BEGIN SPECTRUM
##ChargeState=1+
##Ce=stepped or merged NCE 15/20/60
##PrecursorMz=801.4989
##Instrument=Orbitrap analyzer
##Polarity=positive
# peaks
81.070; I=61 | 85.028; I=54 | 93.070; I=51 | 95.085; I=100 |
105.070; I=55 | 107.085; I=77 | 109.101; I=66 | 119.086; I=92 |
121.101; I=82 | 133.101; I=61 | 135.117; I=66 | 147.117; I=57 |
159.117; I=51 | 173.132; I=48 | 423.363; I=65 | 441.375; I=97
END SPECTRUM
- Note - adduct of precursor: [M+H]+
- Mass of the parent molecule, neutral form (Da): 800.4922
- MolecularFormula: C42H72O14
- Output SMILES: CC(CCC(OC1OC(CO)C(O)C(O)C1O)C(C)(C)O)C1CCC2(C)C3CC=C4C(CCC(OC5OC(CO)C(O)C(O)C5O)C4(C)C)C3(C)C(O)CC12C
- Proper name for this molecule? Mogroside IIe
- Which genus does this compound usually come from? Siraitia
